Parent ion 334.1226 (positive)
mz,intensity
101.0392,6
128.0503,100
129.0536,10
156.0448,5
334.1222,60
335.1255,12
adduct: [M+H]+
formula: C16H19N3O3S
fragments: 156.0448 C10H6NO+, 128.0503 C9H6N+
rdbe: 9
smiles: c1cc2ccccc2c(C(=O)N2CCN(S(C)(=O)=O)C(C)C2)n1
instrument: Bruker timsTOF Pro 2
collision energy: 20/40/60 eV combined
ccs: 169.2
